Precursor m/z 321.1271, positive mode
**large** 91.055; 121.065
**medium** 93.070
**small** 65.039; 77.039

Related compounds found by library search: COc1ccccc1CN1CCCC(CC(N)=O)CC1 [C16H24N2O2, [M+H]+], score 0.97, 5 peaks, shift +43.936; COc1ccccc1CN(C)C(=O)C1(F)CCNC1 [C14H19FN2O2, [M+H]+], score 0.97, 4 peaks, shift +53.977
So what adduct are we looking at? [M+H]+
Mass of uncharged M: 320.1195
Suggest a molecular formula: C16H20N2O3S
Compound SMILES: CNS(=O)(=O)c1cccc(CNCc2ccccc2OC)c1
What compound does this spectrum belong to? 3-({[(2-methoxyphenyl)methyl]amino}methyl)-N-methylbenzene-1-sulfonamide
Instrument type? Bruker timsTOF Pro 2
Which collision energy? 40 eV
Collision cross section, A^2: 175.4
